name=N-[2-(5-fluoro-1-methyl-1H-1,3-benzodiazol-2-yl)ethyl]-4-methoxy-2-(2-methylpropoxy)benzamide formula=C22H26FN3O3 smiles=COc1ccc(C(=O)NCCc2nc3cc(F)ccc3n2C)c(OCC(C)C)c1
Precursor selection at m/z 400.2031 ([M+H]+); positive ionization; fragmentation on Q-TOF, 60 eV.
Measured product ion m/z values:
95.0497 13; 108.0211 4; 121.0654 5; 123.0447 4; 137.0594 7; 149.0555 3; 151.0396 100; 177.0829 19
